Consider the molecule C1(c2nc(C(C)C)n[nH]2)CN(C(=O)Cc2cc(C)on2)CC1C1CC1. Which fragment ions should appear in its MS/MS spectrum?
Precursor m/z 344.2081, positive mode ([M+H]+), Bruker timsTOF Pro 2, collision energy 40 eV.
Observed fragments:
96.045:8 110.097:11 112.088:17 124.040:37 138.103:8 150.104:13 162.103:4 178.135:9 190.135:8 192.150:100 204.150:8 221.177:70
